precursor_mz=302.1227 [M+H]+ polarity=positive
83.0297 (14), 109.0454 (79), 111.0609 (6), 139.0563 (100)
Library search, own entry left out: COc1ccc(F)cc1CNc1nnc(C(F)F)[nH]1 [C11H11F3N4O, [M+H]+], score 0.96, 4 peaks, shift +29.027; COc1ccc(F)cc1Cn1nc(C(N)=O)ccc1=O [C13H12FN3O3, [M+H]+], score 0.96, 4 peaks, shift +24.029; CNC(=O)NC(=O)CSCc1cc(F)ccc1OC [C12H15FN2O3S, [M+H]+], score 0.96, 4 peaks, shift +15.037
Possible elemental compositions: C14H20FNO3S (+2.1 ppm), C10H19F3N3O2P (-4.2 ppm), C9H21ClFN5OS (+4.9 ppm), C9H23N3O4S2 (+8.1 ppm); 33 CHNOPSFCl formulas within 10 ppm
MolecularFormula: C14H20FNO3S
Which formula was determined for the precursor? C14H21FNO3S+
Peak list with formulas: 139.0563 C8H8FO+, 111.0609 C7H8F+, 109.0454 C7H6F+, 83.0297 C5H4F+
Which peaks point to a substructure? 109.0454 = fluorobenzyl
Resolved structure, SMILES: COc1ccc(F)cc1CS(=O)CC(=O)NCC(C)C
Instrument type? Bruker timsTOF Pro 2
CE: 20/40/60 eV combined
CCS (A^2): 164.3
